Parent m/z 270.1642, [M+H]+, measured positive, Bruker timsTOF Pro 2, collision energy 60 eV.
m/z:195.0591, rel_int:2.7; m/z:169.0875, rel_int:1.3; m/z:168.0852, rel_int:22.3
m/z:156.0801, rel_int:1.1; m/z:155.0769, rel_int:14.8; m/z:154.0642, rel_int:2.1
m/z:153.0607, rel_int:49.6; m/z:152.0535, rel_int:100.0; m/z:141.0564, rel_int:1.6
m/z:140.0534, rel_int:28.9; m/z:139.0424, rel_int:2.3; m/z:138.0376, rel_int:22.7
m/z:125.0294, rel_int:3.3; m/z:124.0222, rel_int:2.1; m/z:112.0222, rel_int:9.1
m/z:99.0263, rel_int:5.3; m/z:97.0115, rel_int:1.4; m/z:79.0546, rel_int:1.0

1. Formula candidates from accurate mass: C13H23N3OS (+2.7 ppm), C15H24ClNO (+8.5 ppm), C14H24NO2P (+9.1 ppm); 11 CHNOPSFCl formulas within 10 ppm
2. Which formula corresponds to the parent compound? C13H23N3OS
3. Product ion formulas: 152.0535 C8H10NS+, 140.0534 C7H10NS+, 138.0376 C7H8NS+
4. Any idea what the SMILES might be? CCN(C)C(=O)NCCc1nc(C(C)(C)C)cs1
